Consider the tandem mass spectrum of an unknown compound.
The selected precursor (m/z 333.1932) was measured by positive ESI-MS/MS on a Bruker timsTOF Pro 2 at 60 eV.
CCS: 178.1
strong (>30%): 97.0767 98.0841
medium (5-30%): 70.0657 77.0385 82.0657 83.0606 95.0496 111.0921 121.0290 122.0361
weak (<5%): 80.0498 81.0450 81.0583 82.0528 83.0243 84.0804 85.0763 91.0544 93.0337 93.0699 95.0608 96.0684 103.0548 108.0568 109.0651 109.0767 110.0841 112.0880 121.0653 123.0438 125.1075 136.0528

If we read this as [M+H]+, the neutral should be 333.1932 - 1.0073 = 332.1859 Da.
There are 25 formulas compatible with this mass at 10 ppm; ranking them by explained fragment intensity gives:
C10H24N10OS +1.2 ppm, 100%
C17H24N4O3 +3.3 ppm, 100%
C11H25N8O2P +6.4 ppm, 100%
C10H21FN10O2 +7.9 ppm, 100%
Equal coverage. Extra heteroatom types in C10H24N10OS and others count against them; C17H24N4O3 stands (+3.3 ppm, RDBE 8).
Candidate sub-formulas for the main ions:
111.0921 C6H11N2+, loss of C11H14N2O3
98.0841 C5H10N2+, loss of C12H15N2O3
97.0767 C5H9N2+, loss of C12H16N2O3
83.0606 C4H7N2+, loss of C13H18N2O3
82.0657 C5H8N+, loss of C12H17N3O3
Assign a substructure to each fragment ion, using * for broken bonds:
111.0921 *CN1CCN(C)C(*)C1
98.0841 *C1CN(*)CCN1C
97.0767 *C1CN(*)CCN1C
Annotation: COc1ccccc1OCCN1CCN(C)C(c2nc(C)no2)C1, C17H24N4O3
